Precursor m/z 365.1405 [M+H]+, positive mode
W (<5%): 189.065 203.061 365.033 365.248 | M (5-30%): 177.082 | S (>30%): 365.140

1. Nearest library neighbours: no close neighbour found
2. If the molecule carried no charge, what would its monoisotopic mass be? 364.1336
3. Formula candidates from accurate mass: C12H27ClF2N4S2 (-0.4 ppm), C20H17FN4O2 (-0.9 ppm), C15H18ClFN8 (+1.4 ppm), C15H20F4N4S (-3.5 ppm); 52 CHNOPSFCl formulas within 5 ppm
4. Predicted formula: C20H17FN4O2
5. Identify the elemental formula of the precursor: C20H18FN4O2+
6. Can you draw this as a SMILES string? Cn1nc(-c2ccc(F)cc2)cc1C(=O)Nc1ccc2c(c1)C(=O)NCC2
7. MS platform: Orbitrap ID-X
8. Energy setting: 20% (normalized)
